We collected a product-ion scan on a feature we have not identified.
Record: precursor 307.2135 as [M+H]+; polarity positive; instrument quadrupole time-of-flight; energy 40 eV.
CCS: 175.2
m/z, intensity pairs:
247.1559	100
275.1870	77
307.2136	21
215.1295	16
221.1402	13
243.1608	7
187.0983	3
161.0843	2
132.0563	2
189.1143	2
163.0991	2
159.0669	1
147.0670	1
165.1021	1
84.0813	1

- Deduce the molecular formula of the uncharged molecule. C16H26N4O2
- Can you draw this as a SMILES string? COC1CCCN(c2cc(N3CCCC(OC)C3)ncn2)C1
